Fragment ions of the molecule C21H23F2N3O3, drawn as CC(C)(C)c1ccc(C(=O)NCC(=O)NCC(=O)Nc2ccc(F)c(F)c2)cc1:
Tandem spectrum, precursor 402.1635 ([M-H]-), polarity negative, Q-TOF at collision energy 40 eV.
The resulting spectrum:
128.0325 24 C6H4F2N-
176.1082 18 C11H14NO-
185.0532 100 C8H7F2N2O-
216.1033 7 C13H14NO2-
229.1350 4 C14H17N2O-
CCS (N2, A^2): 201.9
